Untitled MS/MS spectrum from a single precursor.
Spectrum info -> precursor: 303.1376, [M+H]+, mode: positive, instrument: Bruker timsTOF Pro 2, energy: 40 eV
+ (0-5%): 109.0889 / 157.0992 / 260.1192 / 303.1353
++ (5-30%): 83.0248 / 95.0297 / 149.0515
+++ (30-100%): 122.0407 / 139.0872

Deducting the [M+H]+ adduct from the precursor gives 303.1376 - 1.0073 = 302.1303 Da.
Formula: C14H15FN6O, +3.9 ppm, RDBE 10 (one of 42 candidates at 10 ppm).
Consistent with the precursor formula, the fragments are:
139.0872 C7H11N2O+, loss of C7H5FN4
95.0297 C6H4F+, loss of C8H12N6O
83.0248 C3H3N2O+, loss of C11H13FN4
It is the C14H15FN6O compound drawn as CC(C)(C)c1nc(Cn2nnc(-c3cccc(F)c3)n2)no1.
